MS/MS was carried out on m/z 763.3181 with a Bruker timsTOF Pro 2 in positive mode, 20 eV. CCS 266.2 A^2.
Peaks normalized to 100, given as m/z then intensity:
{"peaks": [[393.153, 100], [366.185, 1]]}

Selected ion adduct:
[2M+Na]+
Monoisotopic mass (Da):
370.1641
Molecular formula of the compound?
C19H22N4O4
Parent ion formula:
C38H44N8NaO8+
Product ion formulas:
393.153 C19H22N4NaO4+
